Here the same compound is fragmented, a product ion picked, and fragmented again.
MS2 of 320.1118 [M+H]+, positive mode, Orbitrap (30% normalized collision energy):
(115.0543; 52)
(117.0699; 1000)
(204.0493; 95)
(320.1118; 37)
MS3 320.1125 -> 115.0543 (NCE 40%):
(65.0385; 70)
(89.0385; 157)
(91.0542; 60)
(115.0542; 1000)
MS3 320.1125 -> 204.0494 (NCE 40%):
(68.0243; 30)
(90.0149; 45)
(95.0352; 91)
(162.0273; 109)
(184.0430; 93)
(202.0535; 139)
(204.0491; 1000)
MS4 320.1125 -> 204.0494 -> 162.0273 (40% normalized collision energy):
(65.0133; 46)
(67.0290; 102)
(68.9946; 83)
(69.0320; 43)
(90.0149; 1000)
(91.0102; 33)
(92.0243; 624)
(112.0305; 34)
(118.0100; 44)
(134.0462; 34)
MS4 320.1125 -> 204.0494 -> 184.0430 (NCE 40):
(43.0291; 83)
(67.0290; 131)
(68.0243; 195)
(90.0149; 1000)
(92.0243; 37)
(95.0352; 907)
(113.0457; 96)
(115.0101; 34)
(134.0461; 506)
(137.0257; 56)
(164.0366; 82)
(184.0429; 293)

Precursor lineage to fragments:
C15H13F3N5+ -(C6H6F3N5)-> C9H7+
C15H13F3N5+ -(C9H8)-> C6H5F3N5+ -(CH2N2)-> C5H3F3N3+
C15H13F3N5+ -(C9H8)-> C6H5F3N5+ -(FH)-> C6H4F2N5+
Which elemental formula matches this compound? C15H12F3N5
2D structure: FC(F)(F)c1cc(NCC2Cc3ccccc32)n2ncnc2n1
